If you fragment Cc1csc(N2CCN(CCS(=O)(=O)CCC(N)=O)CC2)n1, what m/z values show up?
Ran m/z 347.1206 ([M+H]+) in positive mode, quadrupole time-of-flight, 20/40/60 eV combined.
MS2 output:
<pre>
[82.0654,9%] <C5H8N+>,
[100.0218,5%] <C4H6NS+>,
[114.0250,13%] <C4H6N2S+>,
[114.0378,4%] <C5H8NS+>,
[115.0328,36%] <C4H7N2S+>,
[127.0330,11%] <C5H7N2S+>,
[136.0432,7%] <C4H10NO2S+>,
[141.0486,44%] <C6H9N2S+>,
[167.0643,14%] <C8H11N2S+>,
[183.0829,7%],
[184.0905,11%] <C8H14N3S+>,
[196.0908,10%] <C9H14N3S+>,
[210.1065,6%] <C10H16N3S+>,
[276.0840,38%] <C10H18N3O2S2+>,
[278.0804,5%],
[347.1216,100%] <C13H23N4O3S2+>
</pre>
Ion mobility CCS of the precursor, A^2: 176.2
